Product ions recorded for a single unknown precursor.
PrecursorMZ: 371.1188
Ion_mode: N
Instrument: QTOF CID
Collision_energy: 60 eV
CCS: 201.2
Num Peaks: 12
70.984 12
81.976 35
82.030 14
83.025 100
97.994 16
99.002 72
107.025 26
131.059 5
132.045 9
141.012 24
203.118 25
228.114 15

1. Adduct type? [M-H]-
2. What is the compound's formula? C18H20N4O3S
3. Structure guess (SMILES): CC(=O)Nc1nc(C(=O)Nc2cc(C(=O)NCC3CC3)ccc2C)cs1
